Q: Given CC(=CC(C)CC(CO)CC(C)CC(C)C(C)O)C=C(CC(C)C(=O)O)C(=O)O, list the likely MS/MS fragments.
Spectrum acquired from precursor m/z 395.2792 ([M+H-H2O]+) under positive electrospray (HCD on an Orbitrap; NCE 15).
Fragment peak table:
+++ [above 30% of base peak]	359.258 / 177.164 / 341.247 / 377.268
++ [5-30%]	289.180 / 307.191 / 395.280
